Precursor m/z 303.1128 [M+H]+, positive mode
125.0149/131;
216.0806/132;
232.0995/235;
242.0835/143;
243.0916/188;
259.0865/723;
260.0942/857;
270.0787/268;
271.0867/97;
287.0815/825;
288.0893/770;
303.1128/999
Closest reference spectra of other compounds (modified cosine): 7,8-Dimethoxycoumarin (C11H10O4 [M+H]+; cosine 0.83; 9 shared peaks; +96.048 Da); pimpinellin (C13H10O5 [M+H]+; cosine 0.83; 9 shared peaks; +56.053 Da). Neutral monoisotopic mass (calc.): 302.1055. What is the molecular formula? C19H14N2O2. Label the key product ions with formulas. 288.0893 C18H12N2O2+, 287.0815 C18H11N2O2+, 270.0787 C18H10N2O+, 260.0942 C17H12N2O+, 259.0865 C17H11N2O+, 243.0916 C17H11N2+, 242.0835 C17H10N2+, 232.0995 C16H12N2+. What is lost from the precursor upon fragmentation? CH3 (a methyl radical) to 288.0893. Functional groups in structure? methoxy, nitrile, benzene ring, pyridine, furan. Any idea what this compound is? 4-(2-furyl)-2-methoxy-5,6-dihydrobenzo[h]quinoline-3-carbonitrile. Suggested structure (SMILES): c12ccccc1CCc1c-2nc(OC)c(C#N)c1-c1ccco1. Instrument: Orbitrap ID-X. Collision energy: NCE 45%.
